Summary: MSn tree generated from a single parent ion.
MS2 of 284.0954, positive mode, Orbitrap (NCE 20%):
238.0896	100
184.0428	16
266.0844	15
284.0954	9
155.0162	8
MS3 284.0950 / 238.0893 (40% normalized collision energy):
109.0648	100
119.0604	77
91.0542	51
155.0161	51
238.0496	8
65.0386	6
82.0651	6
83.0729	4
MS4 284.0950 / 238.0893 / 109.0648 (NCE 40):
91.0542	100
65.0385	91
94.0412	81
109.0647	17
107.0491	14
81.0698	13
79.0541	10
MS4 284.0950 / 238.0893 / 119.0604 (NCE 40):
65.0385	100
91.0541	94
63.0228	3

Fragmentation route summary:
C13H18NO4S+, minus CH2O2 gives C12H16NO2S+
ADDUCT	[M+H]+
FORMULA	C13H17NO4S
SMILES	Cc1ccc(S(=O)(=O)N2CCCC(C(=O)O)C2)cc1
